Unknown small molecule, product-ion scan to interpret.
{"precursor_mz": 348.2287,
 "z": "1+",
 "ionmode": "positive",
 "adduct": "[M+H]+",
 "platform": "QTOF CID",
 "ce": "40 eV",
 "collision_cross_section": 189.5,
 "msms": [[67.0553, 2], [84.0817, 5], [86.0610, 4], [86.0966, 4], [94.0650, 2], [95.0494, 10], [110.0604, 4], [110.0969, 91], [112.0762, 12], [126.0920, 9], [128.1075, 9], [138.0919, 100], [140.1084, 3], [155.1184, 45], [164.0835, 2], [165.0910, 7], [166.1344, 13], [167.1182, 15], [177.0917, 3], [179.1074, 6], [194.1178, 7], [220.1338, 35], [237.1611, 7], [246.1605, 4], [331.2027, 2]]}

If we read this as [M+H]+, the neutral should be 348.2287 - 1.0073 = 347.2214 Da.
Of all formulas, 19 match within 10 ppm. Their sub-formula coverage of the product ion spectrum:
C12H29N9OS -0.4 ppm, 92%
C19H29N3O3 +1.5 ppm, 97%
C14H30ClN7O +4.0 ppm, 96%
C13H30N7O2P +4.5 ppm, 87%
C12H26FN9O2 +6.0 ppm, 95%
C19H29N3O3 (+1.5 ppm, RDBE 7) gives the best fit to the product ions.
Main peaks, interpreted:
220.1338 C13H18NO2+, loss of C6H12N2O
167.1182 C9H15N2O+, loss of C10H15NO2
166.1344 C9H16N3+, loss of C10H14O3
155.1184 C8H15N2O+, loss of C11H15NO2
138.0919 C8H12NO+, loss of C11H18N2O2
112.0762 C6H10NO+, loss of C13H20N2O2
110.0969 C7H12N+, loss of C12H18N2O3
Fragment-to-structure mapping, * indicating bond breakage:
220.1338 *CCN1CCc2cc(OC)c(OC)cc2C1
155.1184 *CCNC(=O)C1CCCC1N
138.0919 *CCNC(=O)C1CCCC1*
112.0762 *C(=O)C1CCCC1N
Taken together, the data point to C1(N)CCCC1C(=O)NCCN1CCc2cc(OC)c(OC)cc2C1 (C19H29N3O3).
